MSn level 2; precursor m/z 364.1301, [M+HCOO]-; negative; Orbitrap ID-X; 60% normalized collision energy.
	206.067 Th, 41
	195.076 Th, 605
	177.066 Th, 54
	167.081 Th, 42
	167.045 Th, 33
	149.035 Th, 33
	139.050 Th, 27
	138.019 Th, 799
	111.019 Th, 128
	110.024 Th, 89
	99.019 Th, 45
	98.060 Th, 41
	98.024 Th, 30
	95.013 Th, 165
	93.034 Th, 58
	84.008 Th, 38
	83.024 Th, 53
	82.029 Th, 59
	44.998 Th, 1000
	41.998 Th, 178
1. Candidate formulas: C9H15F2N9O2 (+0.7 ppm), C11H19ClFN7O (-1.5 ppm), C14H18ClN7 (+2.1 ppm), C16H18FN3O3 (-4.1 ppm), C8H19F2N5O6 (+4.9 ppm); 21 CHNOPSFCl formulas within 5 ppm
2. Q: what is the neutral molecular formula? C16H18FN3O3
3. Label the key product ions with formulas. 195.076 C9H11N2O3-, 177.066 C9H9N2O2-, 138.019 C6H4NO3-, 111.019 C4H3N2O2-, 110.024 C5H4NO2-, 95.013 C5H3O2-, 82.029 C4H4NO-, 41.998 CNO-
4. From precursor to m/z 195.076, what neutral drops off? C8H8FNO2
5. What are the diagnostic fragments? 41.998 = cyanate
6. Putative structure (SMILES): O=C(NCC(=O)N1CCC1)C1CC(=O)N(c2ccc(F)cc2)C1
